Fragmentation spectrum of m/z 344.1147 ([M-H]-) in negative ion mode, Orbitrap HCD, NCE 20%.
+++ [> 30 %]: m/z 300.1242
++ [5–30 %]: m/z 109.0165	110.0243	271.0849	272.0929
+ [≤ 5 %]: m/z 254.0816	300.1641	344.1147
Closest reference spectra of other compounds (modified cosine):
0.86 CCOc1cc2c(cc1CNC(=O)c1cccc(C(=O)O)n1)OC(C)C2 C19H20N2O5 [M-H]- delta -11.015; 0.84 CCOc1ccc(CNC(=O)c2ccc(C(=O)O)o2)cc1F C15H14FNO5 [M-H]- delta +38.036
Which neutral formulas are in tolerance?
C19H15N5O2 (-1.7 ppm), C18H19NO6 (+2.1 ppm), C16H24FNO2S2 (-3.7 ppm); 31 CHNOPSFCl formulas within 5 ppm
Which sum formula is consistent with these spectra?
C18H19NO6
Can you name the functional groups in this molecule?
carboxylic acid, amide, benzene ring, furan
Structure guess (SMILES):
CCOc1cc2c(cc1CNC(=O)c1ccc(C(=O)O)o1)OC(C)C2
Best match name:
5-{[(5-ethoxy-2-methyl-2,3-dihydro-1-benzofuran-6-yl)methyl]carbamoyl}furan-2-carboxylic acid
